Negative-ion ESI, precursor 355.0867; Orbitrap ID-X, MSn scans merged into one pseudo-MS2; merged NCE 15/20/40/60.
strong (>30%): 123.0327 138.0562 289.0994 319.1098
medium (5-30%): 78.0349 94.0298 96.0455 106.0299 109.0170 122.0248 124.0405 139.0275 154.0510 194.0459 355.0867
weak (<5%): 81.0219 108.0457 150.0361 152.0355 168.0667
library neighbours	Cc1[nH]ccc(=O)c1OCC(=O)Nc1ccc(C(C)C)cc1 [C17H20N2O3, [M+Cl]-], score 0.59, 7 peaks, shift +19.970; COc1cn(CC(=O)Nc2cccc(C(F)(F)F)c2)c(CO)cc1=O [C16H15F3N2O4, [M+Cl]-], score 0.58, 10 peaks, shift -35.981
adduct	[M+Cl]-
candidate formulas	C16H17FN2O4 (+0.2 ppm), C11H20F4N2O2S (-2.7 ppm), C11H18ClFN6O2 (+2.9 ppm), C19H16N2O3 (+3.8 ppm); 30 CHNOPSFCl formulas within 5 ppm
formula	C16H17FN2O4
fragments	319.1098 C16H16FN2O4-, 289.0994 C15H14FN2O3-, 138.0562 C7H8NO2-, 124.0405 C6H6NO2-, 106.0299 C6H4NO-, 96.0455 C5H6NO-, 94.0298 C5H4NO-, 78.0349 C5H4N-
groups	amide, alcohol, methoxy, benzene ring, pyridine, aryl fluoride
smiles	COc1cn(CC(=O)NCc2ccc(F)cc2)c(CO)cc1=O
